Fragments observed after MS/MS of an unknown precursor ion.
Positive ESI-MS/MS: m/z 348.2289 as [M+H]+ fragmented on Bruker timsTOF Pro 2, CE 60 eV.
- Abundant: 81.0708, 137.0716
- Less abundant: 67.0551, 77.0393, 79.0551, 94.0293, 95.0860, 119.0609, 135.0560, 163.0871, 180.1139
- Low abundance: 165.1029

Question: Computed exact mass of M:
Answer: 347.2209
Question: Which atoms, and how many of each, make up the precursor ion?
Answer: C19H30N3O3+
Question: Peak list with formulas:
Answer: 137.0716 C7H9N2O+; 95.0860 C7H11+; 94.0293 C5H4NO+; 81.0708 C6H9+; 79.0551 C6H7+
Question: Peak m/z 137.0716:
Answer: C7H9N2O+
Question: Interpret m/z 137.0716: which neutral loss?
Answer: C12H21NO2
Question: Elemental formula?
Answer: C19H29N3O3
Question: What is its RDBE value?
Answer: 7
Question: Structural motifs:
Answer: amide, pyridine, piperazine
Question: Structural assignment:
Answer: CCOc1cccc(N2CCN(C(=O)CCC3CCC(C)O3)CC2)n1
